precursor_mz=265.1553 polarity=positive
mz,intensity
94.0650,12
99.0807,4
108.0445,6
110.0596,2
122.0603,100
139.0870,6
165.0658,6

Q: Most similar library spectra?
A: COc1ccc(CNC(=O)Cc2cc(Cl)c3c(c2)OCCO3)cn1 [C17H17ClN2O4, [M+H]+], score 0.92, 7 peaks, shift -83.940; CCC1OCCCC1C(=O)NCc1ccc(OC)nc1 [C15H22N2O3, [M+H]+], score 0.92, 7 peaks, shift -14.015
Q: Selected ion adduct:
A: [M+H]+
Q: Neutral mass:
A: 264.1474
Q: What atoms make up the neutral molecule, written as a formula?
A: C14H20N2O3
Q: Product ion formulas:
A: 165.0658 C8H9N2O2+; 122.0603 C7H8NO+; 94.0650 C6H8N+
Q: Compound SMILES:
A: COc1ccc(CNC(=O)C2CCCOC2C)cn1
Q: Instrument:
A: Bruker timsTOF Pro 2
Q: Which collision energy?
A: 40 eV
Q: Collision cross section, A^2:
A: 164.3
